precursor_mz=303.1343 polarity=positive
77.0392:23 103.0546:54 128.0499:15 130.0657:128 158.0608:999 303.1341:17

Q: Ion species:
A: [M+H]+
Q: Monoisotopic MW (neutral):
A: 302.1267
Q: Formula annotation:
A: C16H18N2O4
Q: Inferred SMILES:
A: Cn1cc(C(=O)N2CCOCC2CC(=O)O)c2ccccc21
Q: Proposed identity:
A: 2-[4-(1-methyl-1H-indole-3-carbonyl)morpholin-3-yl]acetic acid
Q: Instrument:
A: Bruker timsTOF Pro 2
Q: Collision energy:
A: stepped 20/40/60 eV
Q: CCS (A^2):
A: 166.1
